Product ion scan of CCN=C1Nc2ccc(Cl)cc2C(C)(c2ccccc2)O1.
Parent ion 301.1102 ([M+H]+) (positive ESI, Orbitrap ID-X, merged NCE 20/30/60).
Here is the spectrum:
<peaks>
m/z 230.073 intensidad 999
m/z 117.057 intensidad 588
m/z 152.026 intensidad 438
m/z 103.054 intensidad 259
m/z 301.111 intensidad 94
m/z 128.026 intensidad 63
m/z 180.081 intensidad 50
m/z 46.065 intensidad 48
m/z 194.097 intensidad 45
m/z 195.104 intensidad 44
m/z 44.013 intensidad 41
m/z 256.052 intensidad 37
m/z 72.044 intensidad 26
m/z 134.060 intensidad 22
</peaks>
